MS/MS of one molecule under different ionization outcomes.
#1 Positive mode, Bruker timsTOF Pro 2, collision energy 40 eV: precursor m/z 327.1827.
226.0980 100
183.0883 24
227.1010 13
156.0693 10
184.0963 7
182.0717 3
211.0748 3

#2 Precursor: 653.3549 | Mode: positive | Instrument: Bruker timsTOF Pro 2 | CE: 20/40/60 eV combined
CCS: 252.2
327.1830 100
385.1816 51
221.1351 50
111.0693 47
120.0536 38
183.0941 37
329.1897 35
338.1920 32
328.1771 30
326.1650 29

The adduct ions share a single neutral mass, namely 326.1754 from 327.1827 as [M+H]+; 326.1738 from 653.3549 as [2M+H]+.
{"formula": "C18H22N4O2", "fragments": "from the [2M+H]+ precursor, 327.1830 C18H23N4O2+", "smiles": "c1(-c2ccc(C(C)NC(=O)N3CCOCC3C)cc2)cncnc1", "name": "3-methyl-N-{1-[4-(pyrimidin-5-yl)phenyl]ethyl}morpholine-4-carboxamide"}
